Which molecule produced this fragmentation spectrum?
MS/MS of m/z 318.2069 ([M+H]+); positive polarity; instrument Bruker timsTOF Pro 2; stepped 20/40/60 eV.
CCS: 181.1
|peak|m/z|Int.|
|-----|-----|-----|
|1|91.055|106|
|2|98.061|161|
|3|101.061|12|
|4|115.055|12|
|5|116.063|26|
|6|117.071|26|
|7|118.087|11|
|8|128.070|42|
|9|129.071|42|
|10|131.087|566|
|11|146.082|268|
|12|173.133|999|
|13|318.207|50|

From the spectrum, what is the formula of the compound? C19H27NO3
Structure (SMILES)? CC(C)c1ccc2c(c1)C(NC(=O)C1(O)CCOCC1)CCC2
Library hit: 4-hydroxy-N-[(1R)-7-(propan-2-yl)-1,2,3,4-tetrahydronaphthalen-1-yl]oxane-4-carboxamide
